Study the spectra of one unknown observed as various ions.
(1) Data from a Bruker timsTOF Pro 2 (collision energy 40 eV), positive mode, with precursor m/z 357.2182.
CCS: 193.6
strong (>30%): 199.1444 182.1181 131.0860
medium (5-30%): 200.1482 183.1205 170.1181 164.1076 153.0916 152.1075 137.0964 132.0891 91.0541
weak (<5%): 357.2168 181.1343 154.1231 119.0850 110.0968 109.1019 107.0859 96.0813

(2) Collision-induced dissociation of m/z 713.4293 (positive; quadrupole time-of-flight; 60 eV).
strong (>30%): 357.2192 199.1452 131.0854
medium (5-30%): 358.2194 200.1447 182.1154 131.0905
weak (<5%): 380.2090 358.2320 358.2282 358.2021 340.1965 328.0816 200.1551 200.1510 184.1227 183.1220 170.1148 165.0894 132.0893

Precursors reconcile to 356.2109 from 357.2182 as [M+H]+; 356.2110 from 713.4293 as [2M+H]+.
{"formula": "C21H28N2O3", "fragments": "from the [M+H]+ precursor, 199.1444 C10H19N2O2+, 182.1181 C10H16NO2+, 170.1181 C9H16NO2+, 152.1075 C9H14NO+, 131.0860 C10H11+", "smiles": "NC(=O)C1CCOC1C1CCN(C(=O)Cc2ccc3c(c2)CCC3)CC1"}
